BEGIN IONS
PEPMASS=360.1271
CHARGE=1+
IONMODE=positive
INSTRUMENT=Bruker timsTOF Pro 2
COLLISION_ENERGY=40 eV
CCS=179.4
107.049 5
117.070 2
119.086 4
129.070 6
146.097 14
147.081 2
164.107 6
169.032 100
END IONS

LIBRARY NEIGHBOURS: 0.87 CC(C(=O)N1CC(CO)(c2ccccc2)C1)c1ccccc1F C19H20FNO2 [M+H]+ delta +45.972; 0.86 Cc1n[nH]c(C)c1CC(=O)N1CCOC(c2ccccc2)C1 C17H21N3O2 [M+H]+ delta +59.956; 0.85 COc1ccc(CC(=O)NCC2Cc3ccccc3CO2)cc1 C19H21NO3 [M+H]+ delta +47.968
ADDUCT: [M+H]+
NEUTRAL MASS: 359.1191
FORMULA: C19H21NO4S
GROUPS: amide, sulfone, alcohol, benzene ring
SMILES: CS(=O)(=O)c1ccccc1CC(=O)N1CCc2ccccc2C1CO
